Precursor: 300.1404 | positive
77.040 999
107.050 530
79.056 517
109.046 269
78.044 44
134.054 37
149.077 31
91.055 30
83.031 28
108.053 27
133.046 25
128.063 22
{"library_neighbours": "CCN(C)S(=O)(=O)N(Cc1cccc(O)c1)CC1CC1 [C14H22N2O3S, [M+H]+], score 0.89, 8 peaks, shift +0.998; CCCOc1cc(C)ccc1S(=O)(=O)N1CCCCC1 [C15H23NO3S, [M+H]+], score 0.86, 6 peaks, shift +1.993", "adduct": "[M+H]+", "candidate_formulas": "C10H25N3O3S2 (-2.0 ppm), C18H18FNO2 (+3.2 ppm), C8H22N5O5P (-9.1 ppm); 28 CHNOPSFCl formulas within 10 ppm", "formula": "C18H18FNO2", "diagnostic_ions": "109.046 = fluorobenzyl", "rdbe": "10", "smiles": "O=C(Cc1ccccc1O)N1CCC(c2cccc(F)c2)C1", "instrument": "Bruker timsTOF Pro 2", "collision_energy": "60 eV", "ccs": "170.6"}
